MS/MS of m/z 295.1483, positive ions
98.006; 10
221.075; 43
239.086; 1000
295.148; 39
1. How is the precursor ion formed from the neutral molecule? [M+H]+
2. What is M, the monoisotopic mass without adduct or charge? 294.1402
3. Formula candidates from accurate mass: C8H22N8S2 (+0.5 ppm), C15H22N2O2S (+2.8 ppm), C20H19FO (-3.3 ppm), C13H24FO4P (+4.8 ppm), C7H18F4N6O2 (-5.8 ppm); 24 CHNOPSFCl formulas within 10 ppm
4. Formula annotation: C15H22N2O2S
5. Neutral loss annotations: C4H8 (butene) to 239.086
6. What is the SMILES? CC(C)(C)OC(=O)C1CC2CCC1N2Cc1cscn1
7. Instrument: Bruker timsTOF Pro 2
8. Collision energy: 20 eV
9. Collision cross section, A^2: 169.9
